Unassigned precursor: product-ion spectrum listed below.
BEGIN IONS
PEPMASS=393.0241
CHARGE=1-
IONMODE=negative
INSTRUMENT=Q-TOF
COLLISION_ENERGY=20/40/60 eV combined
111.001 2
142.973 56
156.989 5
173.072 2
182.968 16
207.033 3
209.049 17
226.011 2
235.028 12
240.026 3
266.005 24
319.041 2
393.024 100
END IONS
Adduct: [M-H]-. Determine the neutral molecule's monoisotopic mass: 394.0310. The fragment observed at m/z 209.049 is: C10H10ClN2O-. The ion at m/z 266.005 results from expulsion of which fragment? C6H6ClN. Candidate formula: C18H16Cl2N2O2S. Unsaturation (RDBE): 11. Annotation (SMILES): O=C(CSc1ccccc1Cl)Nc1cc(N2CCCC2=O)ccc1Cl.
